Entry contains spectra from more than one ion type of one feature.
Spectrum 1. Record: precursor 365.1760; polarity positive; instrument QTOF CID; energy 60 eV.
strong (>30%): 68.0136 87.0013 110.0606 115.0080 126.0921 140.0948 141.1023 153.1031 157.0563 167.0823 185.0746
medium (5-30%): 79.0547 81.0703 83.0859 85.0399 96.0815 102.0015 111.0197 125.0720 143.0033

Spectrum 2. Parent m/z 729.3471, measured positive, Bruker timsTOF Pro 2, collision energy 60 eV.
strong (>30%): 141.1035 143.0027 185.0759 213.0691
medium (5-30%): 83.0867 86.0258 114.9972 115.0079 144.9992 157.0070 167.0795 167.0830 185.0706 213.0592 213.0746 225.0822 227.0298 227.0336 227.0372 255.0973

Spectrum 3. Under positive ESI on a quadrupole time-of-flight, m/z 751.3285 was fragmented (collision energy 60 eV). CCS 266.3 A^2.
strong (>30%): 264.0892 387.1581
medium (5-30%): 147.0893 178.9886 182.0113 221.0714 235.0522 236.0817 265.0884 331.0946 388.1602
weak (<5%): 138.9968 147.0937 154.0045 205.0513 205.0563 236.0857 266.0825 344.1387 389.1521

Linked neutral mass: 364.1687 from 365.1760 as [M+H]+, 364.1699 from 729.3471 as [2M+H]+, 364.1696 from 751.3285 as [2M+Na]+
{"formula": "C16H24N6O2S", "fragments": "from the [2M+H]+ precursor, 213.0691 C9H13N2O2S+; 157.0070 C5H5N2O2S+; 143.0027 C3H3N4OS+; 141.1035 C7H13N2O+; 83.0867 C6H11+", "smiles": "C1(n2nnnc2SCC(=O)Nc2cc(C(C)(C)C)no2)CCCCC1"}
